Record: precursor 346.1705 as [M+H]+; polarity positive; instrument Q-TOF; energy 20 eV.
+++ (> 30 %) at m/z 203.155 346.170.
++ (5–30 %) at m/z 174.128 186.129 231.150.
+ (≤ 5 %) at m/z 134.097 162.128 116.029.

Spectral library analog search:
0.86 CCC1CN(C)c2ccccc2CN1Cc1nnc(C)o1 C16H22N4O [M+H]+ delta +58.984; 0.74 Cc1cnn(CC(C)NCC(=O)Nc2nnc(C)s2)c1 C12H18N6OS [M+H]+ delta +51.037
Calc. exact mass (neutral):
345.1623
What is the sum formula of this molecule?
C17H23N5OS
Anyone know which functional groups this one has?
amide; tertiary amine; aniline nitrogen; benzene ring; pyrrolidine
SMILES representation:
C1CC(c2cccc(N(C)C)c2)N(CC(=O)Nc2nnc(C)s2)C1
Name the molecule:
2-{2-[3-(dimethylamino)phenyl]pyrrolidin-1-yl}-N-(5-methyl-1,3,4-thiadiazol-2-yl)acetamide
